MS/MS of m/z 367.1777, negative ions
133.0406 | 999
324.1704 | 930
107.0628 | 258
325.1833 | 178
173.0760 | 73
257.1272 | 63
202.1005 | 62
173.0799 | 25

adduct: [M-H]-
candidate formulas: C20H24N4O3 (+0.4 ppm), C18H29N2O4P (-4.1 ppm), C10H22F6N8 (-5.9 ppm); 57 CHNOPSFCl formulas within 10 ppm
formula: C20H24N4O3
fragments: 324.1704 C19H22N3O2-; 133.0406 C7H5N2O-; 107.0628 C6H7N2-
groups: amide, tertiary amine, urea, benzene ring, morpholine
smiles: c1cccc(CN2CCOC(CC(=O)Nc3cccc(NC(N)=O)c3)C2)c1
instrument: Bruker timsTOF Pro 2
collision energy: 40 eV
ccs: 197.4
